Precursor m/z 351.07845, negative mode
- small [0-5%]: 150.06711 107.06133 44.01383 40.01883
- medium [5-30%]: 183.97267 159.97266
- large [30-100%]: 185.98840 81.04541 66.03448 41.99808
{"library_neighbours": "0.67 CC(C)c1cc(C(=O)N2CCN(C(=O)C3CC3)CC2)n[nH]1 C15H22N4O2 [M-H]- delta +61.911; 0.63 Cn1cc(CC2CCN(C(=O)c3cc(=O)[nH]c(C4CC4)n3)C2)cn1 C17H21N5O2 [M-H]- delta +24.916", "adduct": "[M-H]-", "candidate_formulas": "C16H18Cl2N4O (-0.1 ppm), C7H13F5N8OS (+1.2 ppm), C16H26Cl2S2 (+1.2 ppm), C12H24ClF2O3PS (+4.8 ppm); 63 CHNOPSFCl formulas within 5 ppm", "formula": "C16H18Cl2N4O", "fragments": "185.98840 C8H6Cl2N-, 183.97267 C8H4Cl2N-, 81.04541 C4H5N2-, 66.03448 C4H4N-, 41.99808 CNO-", "rdbe": "9", "groups": "amide, aniline nitrogen, benzene ring, pyrazole, aryl chloride", "smiles": "Cc1cc(C(=O)N2CCCN(c3ccc(Cl)c(Cl)c3)CC2)n[nH]1", "instrument": "Orbitrap ID-X", "collision_energy": "60% (normalized)"}
